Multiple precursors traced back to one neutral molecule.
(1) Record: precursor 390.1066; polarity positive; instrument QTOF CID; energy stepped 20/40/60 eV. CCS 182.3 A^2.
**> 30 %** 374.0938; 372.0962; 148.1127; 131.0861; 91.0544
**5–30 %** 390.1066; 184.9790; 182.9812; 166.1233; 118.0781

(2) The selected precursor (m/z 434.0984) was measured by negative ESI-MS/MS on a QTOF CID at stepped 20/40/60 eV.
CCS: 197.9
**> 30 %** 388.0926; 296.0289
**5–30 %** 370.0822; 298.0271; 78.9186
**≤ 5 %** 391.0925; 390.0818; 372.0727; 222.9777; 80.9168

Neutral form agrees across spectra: 389.0993 from 390.1066 as [M+H]+, 389.1002 from 434.0984 as [M+HCOO]-.
From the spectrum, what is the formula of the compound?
C20H24BrNO2
What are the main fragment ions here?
from the [M+HCOO]- precursor, 388.0926 C20H23BrNO2-; 370.0822 C20H21BrNO-; 296.0289 C13H15BrNO2-; 222.9777 C10H8BrO-; 78.9186 Br-
Structure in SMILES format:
Cc1cc(CCC(=O)NC(C)C(O)Cc2ccccc2)ccc1Br
